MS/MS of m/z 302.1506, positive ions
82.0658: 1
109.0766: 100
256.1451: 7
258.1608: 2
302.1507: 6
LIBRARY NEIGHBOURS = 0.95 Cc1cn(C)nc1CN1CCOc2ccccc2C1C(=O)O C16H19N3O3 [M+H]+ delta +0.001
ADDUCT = [M+H]+
CANDIDATE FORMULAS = C9H25ClN5O2P (-0.4 ppm), C8H21ClFN7O2 (+1.3 ppm), C16H19N3O3 (+2.3 ppm), C13H26ClF2NS (-3.1 ppm), C8H24ClN7OS (-6.1 ppm); 30 CHNOPSFCl formulas within 10 ppm
FORMULA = C16H19N3O3
FRAGMENTS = 256.1451 C15H18N3O+; 109.0766 C6H9N2+
NEUTRAL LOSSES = CH2O2 (formic acid (or H2O + CO)) to 256.1451
SMILES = Cc1cc(CN2CCOc3ccccc3C2C(=O)O)nn1C
NAME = 4-[(1,5-dimethyl-1H-pyrazol-3-yl)methyl]-2,3,4,5-tetrahydro-1,4-benzoxazepine-5-carboxylic acid
INSTRUMENT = Bruker timsTOF Pro 2
COLLISION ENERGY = 20/40/60 eV combined
CCS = 169.0
